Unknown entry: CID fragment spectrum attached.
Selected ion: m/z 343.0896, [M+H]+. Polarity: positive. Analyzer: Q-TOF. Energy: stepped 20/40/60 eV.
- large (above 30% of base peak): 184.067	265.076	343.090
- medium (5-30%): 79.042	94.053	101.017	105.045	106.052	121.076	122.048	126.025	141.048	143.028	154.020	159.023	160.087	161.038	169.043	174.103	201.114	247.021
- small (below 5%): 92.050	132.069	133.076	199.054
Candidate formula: C13H18N4O3S2. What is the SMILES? Cc1nc(S(=O)(=O)Nc2cccc(N=S(C)(C)=O)c2)cn1C.
